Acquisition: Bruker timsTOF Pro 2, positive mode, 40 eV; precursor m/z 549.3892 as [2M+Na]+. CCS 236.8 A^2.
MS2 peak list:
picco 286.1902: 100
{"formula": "C15H25N3O", "fragments": "286.1902 C15H25N3NaO+", "rdbe": "5"}
